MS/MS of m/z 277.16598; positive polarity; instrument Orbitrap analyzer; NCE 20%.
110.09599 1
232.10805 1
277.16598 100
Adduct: [M+H]+
Candidate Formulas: C14H20N4O2 (+0.3 ppm), C14H28OS2 (+2.0 ppm), C11H21FN4O3 (-3.9 ppm); 5 CHNOPSFCl formulas within 5 ppm
Formula: C14H20N4O2
Smiles: Cc1nc(N2CC3CCN(C)CC3C2)ccc1[N+](=O)[O-]
